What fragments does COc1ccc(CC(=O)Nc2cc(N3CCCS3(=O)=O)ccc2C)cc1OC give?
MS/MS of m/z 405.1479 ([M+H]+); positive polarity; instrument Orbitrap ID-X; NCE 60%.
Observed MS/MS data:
strong (>30%): 135.092 [C8H11N2+] 151.075 [C9H11O2+]
medium (5-30%): 146.084 [C9H10N2+] 161.107 [C10H13N2+]
weak (<5%): 107.049 [C7H7O+] 107.073 [C7H9N+] 108.057 [C7H8O+] 144.081 [C10H10N+] 227.085 [C10H15N2O2S+]
